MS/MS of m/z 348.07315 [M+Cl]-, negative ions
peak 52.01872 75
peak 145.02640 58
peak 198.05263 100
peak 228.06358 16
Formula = C14H14F3N3O2
Rdbe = 8
Groups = benzene ring, pyrimidine, trifluoromethyl
Smiles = Cn1c(NCc2cccc(C(F)(F)F)c2)cc(=O)n(C)c1=O
Instrument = Orbitrap ID-X
Collision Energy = 60% (normalized)
